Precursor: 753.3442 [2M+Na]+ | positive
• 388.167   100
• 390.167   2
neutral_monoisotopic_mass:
365.1773
Which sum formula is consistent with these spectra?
C18H27N3O3S
Which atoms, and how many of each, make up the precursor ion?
C36H54N6NaO6S2+
Which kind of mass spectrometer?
Bruker timsTOF Pro 2
Energy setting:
20/40/60 eV combined
CCS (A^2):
263.8
